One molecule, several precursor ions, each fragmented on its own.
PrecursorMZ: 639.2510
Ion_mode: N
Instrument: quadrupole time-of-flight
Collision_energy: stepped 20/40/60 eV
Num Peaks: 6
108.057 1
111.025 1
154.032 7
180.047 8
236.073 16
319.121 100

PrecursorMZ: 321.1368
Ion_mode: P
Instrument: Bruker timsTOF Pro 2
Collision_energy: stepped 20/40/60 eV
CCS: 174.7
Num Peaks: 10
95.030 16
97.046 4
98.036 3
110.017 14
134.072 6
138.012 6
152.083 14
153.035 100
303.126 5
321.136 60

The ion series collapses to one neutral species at 320.1291 from 639.2510 as [2M-H]-; 320.1295 from 321.1368 as [M+H]+.
Question: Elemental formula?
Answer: C15H17FN4O3
Question: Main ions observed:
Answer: from the [2M-H]- precursor, 319.121 C15H16FN4O3-, 236.073 C12H11FNO3-, 180.047 C9H7FNO2-, 154.032 C7H5FNO2-
Question: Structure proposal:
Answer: COc1ccc(F)cc1C(=O)NCC1CCC(c2ncn[nH]2)O1
